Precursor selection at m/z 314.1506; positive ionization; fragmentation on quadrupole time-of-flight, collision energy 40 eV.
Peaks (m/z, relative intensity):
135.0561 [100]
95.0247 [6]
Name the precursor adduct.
[M+H]+
Which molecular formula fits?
C17H19N3O3
If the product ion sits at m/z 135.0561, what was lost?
C10H13NO2
Structure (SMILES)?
CC(Cc1ccc(NC(=O)c2cnn(C3CC3)c2)cc1)C(=O)O
